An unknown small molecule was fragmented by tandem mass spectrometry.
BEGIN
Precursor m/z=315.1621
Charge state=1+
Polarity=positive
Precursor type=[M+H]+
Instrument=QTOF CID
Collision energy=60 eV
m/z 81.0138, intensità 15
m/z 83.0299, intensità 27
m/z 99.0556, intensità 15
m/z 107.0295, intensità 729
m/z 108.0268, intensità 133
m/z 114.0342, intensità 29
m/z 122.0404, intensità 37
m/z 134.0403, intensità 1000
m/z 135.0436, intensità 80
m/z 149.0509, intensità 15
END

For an [M+H]+ ion, the uncharged species has mass 315.1621 - 1.0073 = 314.1548 Da.
Elemental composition C17H19FN4O (+1.7 ppm, RDBE 10), picked from 35 formulas within 10 ppm.
Identify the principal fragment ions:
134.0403 C8H5FN+, loss of C9H15N3O
122.0404 C7H5FN+, loss of C10H15N3O
107.0295 C7H4F+, loss of C10H16N4O
Fragments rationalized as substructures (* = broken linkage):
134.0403 *Cc1ccc(C#N)c(F)c1
122.0404 *c1ccc(C#N)c(F)c1
107.0295 *Cc1ccc(*)c(F)c1
Formula C17H19FN4O - structure Cn1cc(OC2CCCC2NCc2ccc(C#N)c(F)c2)cn1.
